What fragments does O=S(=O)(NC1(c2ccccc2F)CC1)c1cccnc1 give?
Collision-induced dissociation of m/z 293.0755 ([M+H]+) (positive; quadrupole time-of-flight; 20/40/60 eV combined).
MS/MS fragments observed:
strong (>30%): 79.042 150.072 293.077
medium (5-30%): 96.045 109.045 115.055 133.045 135.051 144.012 159.023
weak (<5%): 78.035 103.055
Collision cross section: 160.8
